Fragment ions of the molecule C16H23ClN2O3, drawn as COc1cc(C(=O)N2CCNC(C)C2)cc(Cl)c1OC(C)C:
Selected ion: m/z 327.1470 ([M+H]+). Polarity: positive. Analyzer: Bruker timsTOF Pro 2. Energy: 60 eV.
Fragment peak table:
185.0015 89 C8H6ClO3+
169.9775 11
157.0060 82 C7H6ClO2+
141.9827 100
129.0112 94 C6H6ClO+
113.9874 48
111.0003 15 C6H4Cl+
99.0004 33
94.0419 32
88.9793 14
85.9923 46
79.0184 29 C5H3O+
CCS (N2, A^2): 181.2
